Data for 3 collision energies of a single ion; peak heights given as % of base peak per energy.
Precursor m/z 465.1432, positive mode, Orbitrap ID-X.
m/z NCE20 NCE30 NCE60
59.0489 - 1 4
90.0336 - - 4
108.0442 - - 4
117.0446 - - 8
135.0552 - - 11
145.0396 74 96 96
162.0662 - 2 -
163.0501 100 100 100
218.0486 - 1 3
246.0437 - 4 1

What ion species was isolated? [M+H]+
Interpreted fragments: 163.0501 C8H7N2O2+; 145.0396 C8H5N2O+; 135.0552 C7H7N2O+
Provide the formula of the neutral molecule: C23H21ClN6O3
Structure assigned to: THPP-1
Report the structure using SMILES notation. COCCOc1nc(-c2ccc(Cl)nc2)nc2c1CN(C(=O)c1ncn3ccccc13)CC2
